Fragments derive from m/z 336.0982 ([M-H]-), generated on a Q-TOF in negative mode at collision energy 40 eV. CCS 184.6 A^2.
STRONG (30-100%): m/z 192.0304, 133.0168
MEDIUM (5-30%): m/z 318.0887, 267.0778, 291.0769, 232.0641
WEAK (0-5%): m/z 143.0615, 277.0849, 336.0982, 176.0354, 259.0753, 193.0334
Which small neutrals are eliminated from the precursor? H2O (water) to 318.0887; CH3NO (formamide (or NH3 + CO)) to 291.0769. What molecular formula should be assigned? C18H15N3O4. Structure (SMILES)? COC(=O)c1ccc(NC(=O)c2cccc(-n3ccnc3)c2)c(O)c1.
